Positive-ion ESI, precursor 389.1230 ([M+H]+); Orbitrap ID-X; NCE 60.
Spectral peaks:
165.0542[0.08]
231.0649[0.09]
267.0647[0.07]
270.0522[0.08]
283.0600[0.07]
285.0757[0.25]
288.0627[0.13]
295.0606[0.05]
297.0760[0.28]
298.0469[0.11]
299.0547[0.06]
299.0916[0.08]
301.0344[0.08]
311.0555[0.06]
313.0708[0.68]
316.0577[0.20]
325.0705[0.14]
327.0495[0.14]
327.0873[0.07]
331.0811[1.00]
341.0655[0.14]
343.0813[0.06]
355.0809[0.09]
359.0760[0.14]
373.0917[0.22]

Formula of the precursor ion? C20H21O8+. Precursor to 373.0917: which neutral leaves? CH4. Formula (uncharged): C20H20O8. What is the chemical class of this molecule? Phenylpropanoids and polyketides / Flavonoids. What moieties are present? phenol, methoxy, benzene ring. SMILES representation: O(C)c1cc(-c2oc3cc(OC)c(OC)c(O)c3c(=O)c2OC)ccc1OC. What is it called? Artemetin.
